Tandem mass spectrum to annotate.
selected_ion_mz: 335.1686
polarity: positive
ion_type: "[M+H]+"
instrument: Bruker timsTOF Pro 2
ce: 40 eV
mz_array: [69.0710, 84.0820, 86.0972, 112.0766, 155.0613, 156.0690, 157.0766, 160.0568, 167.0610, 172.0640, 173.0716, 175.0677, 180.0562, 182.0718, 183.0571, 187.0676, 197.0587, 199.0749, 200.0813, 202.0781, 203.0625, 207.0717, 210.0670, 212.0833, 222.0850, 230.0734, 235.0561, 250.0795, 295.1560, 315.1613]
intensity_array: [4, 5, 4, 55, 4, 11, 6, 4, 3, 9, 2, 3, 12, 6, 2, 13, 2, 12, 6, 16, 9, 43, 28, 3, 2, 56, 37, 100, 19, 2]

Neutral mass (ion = [M+H]+): 335.1686 - 1.0073 = 334.1613 Da.
Even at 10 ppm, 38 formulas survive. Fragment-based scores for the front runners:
C12H18N10O2 -0.3 ppm, 61%
C17H20F2N4O +2.4 ppm, 80%
C14H27ClN4OS +5.7 ppm, 63%
C10H17F3N10 +7.0 ppm, 62%
Under C17H20F2N4O, m/z 315.1613 reads as C17H20FN4O+; under C14H27ClN4OS it has no valid formula.
Formula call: C17H20F2N4O | +2.4 ppm | RDBE 9
Here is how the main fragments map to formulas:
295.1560 C17H19N4O+, loss of F2H2
250.0795 C12H10F2N3O+, loss of piperidine (C5H11N)
230.0734 C12H9FN3O+, loss of C5H12FN
210.0670 C12H8N3O+, loss of C5H13F2N
207.0717 C11H9F2N2+, loss of C6H12N2O
180.0562 C11H6N3+, loss of C6H15F2NO
112.0766 C6H10NO+, loss of C11H11F2N3
Give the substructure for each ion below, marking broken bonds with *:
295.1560 *C(*)c1c(NC(=O)N2CCCCC2)cnn1-c1ccccc1C
250.0795 *C(=O)Nc1cnn(-c2ccccc2C)c1C(F)F
207.0717 *c1cnn(-c2ccccc2C)c1C(F)F
112.0766 *C(=O)N1CCCCC1
Formula C17H20F2N4O - structure Cc1ccccc1-n1ncc(NC(=O)N2CCCCC2)c1C(F)F.
